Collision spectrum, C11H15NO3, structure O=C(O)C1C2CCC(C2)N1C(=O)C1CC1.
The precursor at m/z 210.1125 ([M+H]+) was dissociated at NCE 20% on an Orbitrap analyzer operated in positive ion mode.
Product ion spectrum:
    69.0332;0.20 [C4H5O+]
    96.0804;0.29 [C6H10N+]
    142.0859;0.34 [C7H12NO2+]
    164.1066;1.00 [C10H14NO+]
    192.1016;0.02 [C11H14NO2+]
    210.1122;0.39 [C11H16NO3+]
